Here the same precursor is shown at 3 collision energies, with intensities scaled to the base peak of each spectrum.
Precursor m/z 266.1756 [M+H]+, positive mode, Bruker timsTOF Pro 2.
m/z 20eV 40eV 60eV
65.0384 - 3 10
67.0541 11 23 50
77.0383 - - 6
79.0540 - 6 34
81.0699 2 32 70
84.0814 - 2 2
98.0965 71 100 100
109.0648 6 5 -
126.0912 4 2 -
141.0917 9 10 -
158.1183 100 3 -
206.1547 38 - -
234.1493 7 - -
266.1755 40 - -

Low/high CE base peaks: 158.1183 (C8H16NO2+) / 98.0965 (C6H12N+).
Fragments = 206.1547 C13H20NO+; 158.1183 C8H16NO2+; 141.0917 C8H13O2+; 98.0965 C6H12N+; 81.0699 C6H9+; 79.0540 C6H7+; 67.0541 C5H7+; 65.0384 C5H5+
Formula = C15H23NO3
Smiles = COC(=O)C1(NC(=O)CC2C=CCC2)CCCCC1
Name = methyl 1-[2-(cyclopent-2-en-1-yl)acetamido]cyclohexane-1-carboxylate
